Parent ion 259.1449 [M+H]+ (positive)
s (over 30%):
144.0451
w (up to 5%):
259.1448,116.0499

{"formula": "C15H18N2O2", "fragments": "144.0451 C9H6NO+", "groups": "amide; benzene ring; indole", "smiles": "CC1COCCN(C(=O)c2cccc3[nH]ccc23)C1", "instrument": "Bruker timsTOF Pro 2", "collision_energy": "20 eV", "ccs": "158.2"}
